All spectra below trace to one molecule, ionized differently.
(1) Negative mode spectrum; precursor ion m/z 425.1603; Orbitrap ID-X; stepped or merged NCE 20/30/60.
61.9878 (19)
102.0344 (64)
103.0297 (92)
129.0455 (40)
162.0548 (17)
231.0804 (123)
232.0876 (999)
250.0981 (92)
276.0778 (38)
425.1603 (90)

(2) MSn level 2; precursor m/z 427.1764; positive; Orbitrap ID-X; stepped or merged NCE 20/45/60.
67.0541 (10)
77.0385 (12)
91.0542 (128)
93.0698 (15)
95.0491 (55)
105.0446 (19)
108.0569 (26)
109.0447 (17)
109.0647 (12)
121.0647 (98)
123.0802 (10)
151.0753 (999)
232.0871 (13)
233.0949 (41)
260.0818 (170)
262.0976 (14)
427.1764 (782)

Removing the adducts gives 426.1676 from 425.1603 as [M-H]-; 426.1691 from 427.1764 as [M+H]+.
Question: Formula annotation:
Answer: C25H22N4O3
Question: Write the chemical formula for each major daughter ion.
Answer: from the [M-H]- precursor, 232.0876 C15H10N3-, 102.0344 C7H4N-
Question: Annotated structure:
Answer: COc1cc(CNC(=O)c2cnc(-c3ccccc3)nc2-c2ccncc2)cc(OC)c1
